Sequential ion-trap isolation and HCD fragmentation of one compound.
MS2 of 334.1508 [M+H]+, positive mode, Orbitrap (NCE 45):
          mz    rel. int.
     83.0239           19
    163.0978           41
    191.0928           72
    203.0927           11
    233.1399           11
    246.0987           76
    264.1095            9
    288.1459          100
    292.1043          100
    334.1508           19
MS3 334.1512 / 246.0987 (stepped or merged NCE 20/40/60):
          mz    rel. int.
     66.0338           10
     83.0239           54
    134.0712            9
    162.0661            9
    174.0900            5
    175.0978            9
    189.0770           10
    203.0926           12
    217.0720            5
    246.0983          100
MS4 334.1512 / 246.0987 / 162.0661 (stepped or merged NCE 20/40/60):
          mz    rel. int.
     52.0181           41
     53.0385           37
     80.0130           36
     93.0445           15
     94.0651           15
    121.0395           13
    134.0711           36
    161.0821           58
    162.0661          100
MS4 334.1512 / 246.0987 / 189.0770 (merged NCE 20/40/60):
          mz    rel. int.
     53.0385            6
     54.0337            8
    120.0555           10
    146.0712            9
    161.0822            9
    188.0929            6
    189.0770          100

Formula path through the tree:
C15H20N5O4+, minus C4H8O2 gives C11H12N5O2+
Formula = C15H19N5O4
Smiles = CC(C)n1c(C)c(C)n2c3c(=O)n(CC(=O)O)c(=O)n(C)c3nc12
Name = 2-(8-isopropyl-1,6,7-trimethyl-2,4-dioxo-1,2,4,8-tetrahydro-3H-imidazo[2,1-f]purin-3-yl)acetic acid
